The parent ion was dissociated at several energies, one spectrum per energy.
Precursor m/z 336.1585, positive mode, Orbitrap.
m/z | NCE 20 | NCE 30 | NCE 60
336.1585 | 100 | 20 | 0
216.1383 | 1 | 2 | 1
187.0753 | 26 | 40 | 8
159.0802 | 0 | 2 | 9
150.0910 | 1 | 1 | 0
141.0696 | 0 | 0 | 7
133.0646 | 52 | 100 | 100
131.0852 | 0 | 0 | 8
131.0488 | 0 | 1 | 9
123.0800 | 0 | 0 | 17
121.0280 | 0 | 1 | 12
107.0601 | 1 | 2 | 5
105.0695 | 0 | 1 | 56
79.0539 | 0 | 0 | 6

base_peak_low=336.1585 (C21H22NO3+); base_peak_high=133.0646 (C9H9O+)
Which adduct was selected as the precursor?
[M+H]+
Assigned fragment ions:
187.0753 C12H11O2+; 133.0646 C9H9O+; 121.0280 C7H5O2+; 105.0695 C8H9+
Formula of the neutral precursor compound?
C21H21NO3
Annotated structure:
Cc1ccc(C)c(C(=O)N2CCC3(CC(=O)c4ccccc4O3)C2)c1
